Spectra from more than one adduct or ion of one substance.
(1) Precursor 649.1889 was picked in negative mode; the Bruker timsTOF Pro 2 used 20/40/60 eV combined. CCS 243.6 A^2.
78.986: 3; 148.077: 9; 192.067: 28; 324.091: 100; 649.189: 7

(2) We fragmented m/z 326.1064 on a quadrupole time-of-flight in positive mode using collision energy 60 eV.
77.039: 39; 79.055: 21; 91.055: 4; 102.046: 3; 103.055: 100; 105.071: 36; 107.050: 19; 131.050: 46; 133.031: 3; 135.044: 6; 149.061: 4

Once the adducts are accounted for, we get 325.0981 from 649.1889 as [2M-H]-, 325.0991 from 326.1064 as [M+H]+.
Formula: C15H19NO5S. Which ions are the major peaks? from the [M+H]+ precursor, 131.050 C9H7O+; 105.071 C8H9+; 103.055 C8H7+; 79.055 C6H7+; 77.039 C6H5+. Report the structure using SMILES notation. CC1(NC(=O)CCc2ccc(C(=O)O)cc2)CCS(=O)(=O)C1. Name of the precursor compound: 4-{2-[(3-methyl-1,1-dioxo-1lambda6-thiolan-3-yl)carbamoyl]ethyl}benzoic acid.
